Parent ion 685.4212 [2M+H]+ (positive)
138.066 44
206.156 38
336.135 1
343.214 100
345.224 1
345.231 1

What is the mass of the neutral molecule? 342.2056. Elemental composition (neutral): C19H26N4O2. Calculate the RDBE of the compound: 9. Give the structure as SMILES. Cc1cc(NC(=O)N2CCC(CCc3ccc(O)cc3)CC2)n(C)n1. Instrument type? Bruker timsTOF Pro 2. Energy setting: stepped 20/40/60 eV. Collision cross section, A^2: 265.9.
